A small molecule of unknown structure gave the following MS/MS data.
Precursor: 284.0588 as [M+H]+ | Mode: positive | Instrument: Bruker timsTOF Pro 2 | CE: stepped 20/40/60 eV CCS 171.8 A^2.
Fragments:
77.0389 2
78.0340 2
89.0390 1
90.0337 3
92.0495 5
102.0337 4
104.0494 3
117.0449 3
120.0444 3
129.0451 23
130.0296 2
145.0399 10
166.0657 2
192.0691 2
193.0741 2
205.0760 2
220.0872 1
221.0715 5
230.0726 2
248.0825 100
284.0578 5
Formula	C15H10ClN3O
Smiles	O=c1[nH]c(C(Cl)=Cc2cccnc2)nc2ccccc12
